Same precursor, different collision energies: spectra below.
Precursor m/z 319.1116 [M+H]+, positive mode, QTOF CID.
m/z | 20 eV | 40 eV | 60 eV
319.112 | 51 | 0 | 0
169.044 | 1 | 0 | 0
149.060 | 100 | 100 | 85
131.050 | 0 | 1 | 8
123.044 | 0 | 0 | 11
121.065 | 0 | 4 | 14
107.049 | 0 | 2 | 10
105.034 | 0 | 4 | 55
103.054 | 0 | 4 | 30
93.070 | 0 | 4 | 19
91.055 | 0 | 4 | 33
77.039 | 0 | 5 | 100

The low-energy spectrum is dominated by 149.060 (C9H9O2+), the high-energy spectrum by 77.039 (C6H5+).
FORMULA	C16H18N2O3S
SMILES	c1cc(CN2CCOC(c3nccs3)C2)c2c(c1)OCCO2
